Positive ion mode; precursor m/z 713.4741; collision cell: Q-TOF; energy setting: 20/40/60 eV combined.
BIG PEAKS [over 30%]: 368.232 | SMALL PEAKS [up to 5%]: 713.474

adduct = [2M+Na]+
formula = C20H31N3O2
rdbe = 7
